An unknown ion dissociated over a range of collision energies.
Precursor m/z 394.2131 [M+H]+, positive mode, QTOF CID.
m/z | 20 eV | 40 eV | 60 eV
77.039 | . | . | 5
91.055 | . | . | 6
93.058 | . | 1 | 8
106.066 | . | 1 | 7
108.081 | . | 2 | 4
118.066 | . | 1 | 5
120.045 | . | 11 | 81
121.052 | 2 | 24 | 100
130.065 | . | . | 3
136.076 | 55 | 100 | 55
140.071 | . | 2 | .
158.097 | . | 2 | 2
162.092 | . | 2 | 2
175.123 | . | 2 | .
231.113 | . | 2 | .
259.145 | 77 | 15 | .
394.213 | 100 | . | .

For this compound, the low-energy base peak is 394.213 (C23H28N3O3+) and the high-energy base peak is 121.052 (C7H7NO+).
What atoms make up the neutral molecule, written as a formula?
C23H27N3O3
Inferred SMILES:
C1(=O)CC(C(=O)N2CCCN(c3ccccc3)CC2)CN1c1ccccc1OC
